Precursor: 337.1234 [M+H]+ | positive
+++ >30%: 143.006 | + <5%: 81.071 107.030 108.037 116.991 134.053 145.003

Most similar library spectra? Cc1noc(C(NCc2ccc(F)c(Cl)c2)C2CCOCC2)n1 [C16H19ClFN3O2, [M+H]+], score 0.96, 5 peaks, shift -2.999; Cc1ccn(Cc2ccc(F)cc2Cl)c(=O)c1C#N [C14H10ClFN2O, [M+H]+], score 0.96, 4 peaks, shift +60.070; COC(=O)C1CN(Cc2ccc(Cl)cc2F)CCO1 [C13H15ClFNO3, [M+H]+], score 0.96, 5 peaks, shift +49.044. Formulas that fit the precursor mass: C13H18F6O3 (+0.3 ppm), C16H18ClFN4O (+2.4 ppm), C15H23Cl2FN2O (-3.0 ppm); 75 CHNOPSFCl formulas within 10 ppm. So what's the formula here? C16H18ClFN4O. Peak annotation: 143.006 C7H5ClF+, 107.030 C7H4F+. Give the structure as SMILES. O=C(Cn1ccnn1)NCC1(c2ccc(F)cc2Cl)CCCC1. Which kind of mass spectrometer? Bruker timsTOF Pro 2. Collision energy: 60 eV. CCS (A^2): 177.3.
